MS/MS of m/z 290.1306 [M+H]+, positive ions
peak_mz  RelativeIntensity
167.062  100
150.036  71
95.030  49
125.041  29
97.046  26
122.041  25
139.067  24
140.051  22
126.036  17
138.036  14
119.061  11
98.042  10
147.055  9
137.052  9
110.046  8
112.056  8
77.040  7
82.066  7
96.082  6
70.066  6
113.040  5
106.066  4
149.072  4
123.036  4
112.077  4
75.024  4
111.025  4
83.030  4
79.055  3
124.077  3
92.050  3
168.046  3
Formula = C15H16FN3O2
Fragments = 167.062 C8H8FN2O+, 125.041 C7H6FO+, 119.061 C7H7N2+, 97.046 C6H6F+, 95.030 C6H4F+
Groups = secondary amine; benzene ring; pyrrolidine; aryl fluoride
Smiles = Fc1ccc(OCc2noc(C3CC34CCNC4)n2)cc1
Instrument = Bruker timsTOF Pro 2
Collision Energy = 40 eV
Ccs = 159.7
